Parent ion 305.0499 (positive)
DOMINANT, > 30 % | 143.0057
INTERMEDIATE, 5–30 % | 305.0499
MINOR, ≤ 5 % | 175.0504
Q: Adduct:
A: [M+H]+
Q: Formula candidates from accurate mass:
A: C16H14ClO2P (+2.1 ppm), C8H12F3N2O5P (-3.2 ppm), C15H13ClN2OS (-3.6 ppm), C15H10ClFN2O2 (+3.7 ppm), C8H12F4N4S2 (-4.4 ppm); 34 CHNOPSFCl formulas within 5 ppm
Q: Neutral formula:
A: C15H10ClFN2O2
Q: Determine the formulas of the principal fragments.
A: 175.0504 C9H7N2O2+; 143.0057 C7H5ClF+
Q: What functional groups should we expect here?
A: benzene ring, furan, aryl fluoride, aryl chloride
Q: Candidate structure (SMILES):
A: O=c1ccc(-c2ccco2)nn1Cc1c(F)cccc1Cl
Q: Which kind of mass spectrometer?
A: Orbitrap ID-X
Q: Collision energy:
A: 30% (normalized)
